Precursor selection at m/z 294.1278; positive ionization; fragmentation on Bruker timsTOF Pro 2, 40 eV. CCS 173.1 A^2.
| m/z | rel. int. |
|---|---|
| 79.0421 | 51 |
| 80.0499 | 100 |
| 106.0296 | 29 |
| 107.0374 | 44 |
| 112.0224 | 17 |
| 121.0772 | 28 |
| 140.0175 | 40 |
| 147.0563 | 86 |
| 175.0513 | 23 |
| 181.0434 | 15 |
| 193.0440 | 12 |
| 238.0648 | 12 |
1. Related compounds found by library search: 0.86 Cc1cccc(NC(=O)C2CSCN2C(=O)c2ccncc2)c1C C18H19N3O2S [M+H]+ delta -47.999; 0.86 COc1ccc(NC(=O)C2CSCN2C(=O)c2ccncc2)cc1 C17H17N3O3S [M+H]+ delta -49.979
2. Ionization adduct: [M+H]+
3. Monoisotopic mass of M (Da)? 293.1198
4. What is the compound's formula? C14H19N3O2S
5. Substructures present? amide; thioether; pyridine
6. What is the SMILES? CC(C)(C)NC(=O)C1CSCN1C(=O)c1ccncc1
7. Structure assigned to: N-tert-butyl-3-(pyridine-4-carbonyl)-1,3-thiazolidine-4-carboxamide
